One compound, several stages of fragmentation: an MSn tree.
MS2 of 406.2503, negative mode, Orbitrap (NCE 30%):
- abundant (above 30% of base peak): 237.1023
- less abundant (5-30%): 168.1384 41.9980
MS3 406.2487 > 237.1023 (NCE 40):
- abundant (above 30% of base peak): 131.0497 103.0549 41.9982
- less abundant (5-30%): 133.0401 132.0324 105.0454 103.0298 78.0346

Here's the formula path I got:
C25H32N3O2- -(C10H19NO)-> C15H13N2O-
{"adduct": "[M-H]-", "formula": "C25H33N3O2", "class": "Organic acids and derivatives > Carboxylic acids and derivatives", "name": "trans-N-[(2R)-1-oxo-3-phenyl-1-(pyridin-3-ylmethylamino)propan-2-yl]-4-propan-2-ylcyclohexane-1-carboxamide", "smiles": "CC(C)C1CCC(C(=O)NC(Cc2ccccc2)C(=O)NCc2cccnc2)CC1"}
